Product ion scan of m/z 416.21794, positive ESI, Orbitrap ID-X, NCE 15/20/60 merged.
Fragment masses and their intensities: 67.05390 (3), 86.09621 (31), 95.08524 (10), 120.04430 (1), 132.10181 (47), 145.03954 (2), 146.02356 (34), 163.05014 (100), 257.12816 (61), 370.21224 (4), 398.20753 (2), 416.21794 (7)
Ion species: [M+H]+
What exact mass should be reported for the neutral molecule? 415.2107
Formula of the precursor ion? C22H30N3O5+
List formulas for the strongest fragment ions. 257.12816 C15H17N2O2+; 163.05014 C8H7N2O2+; 146.02356 C8H4NO2+; 132.10181 C6H14NO2+; 86.09621 C5H12N+
m/z 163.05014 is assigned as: C8H7N2O2+
Identify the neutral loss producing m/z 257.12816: C7H13NO3
Substructure-indicative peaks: 86.09621 = leucine/isoleucine immonium
What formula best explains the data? C22H29N3O5
In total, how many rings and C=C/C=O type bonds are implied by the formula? 10
Functional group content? carboxylic acid, amide, benzene ring, pyrimidine
Please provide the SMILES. C(=O)(NC(CC(C)C)C(=O)O)C1CCC(Cn2c(=O)[nH]c3ccccc3c2=O)CC1
